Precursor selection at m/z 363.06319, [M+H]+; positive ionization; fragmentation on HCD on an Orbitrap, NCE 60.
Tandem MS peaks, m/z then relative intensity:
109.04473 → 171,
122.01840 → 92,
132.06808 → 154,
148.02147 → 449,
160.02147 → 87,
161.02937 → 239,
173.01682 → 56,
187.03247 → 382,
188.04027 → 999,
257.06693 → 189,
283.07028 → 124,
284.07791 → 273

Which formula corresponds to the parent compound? C17H15FN2O2S2. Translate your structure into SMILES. CS(=O)(=O)Nc1ccc(-c2csc(Cc3ccc(F)cc3)n2)cc1.
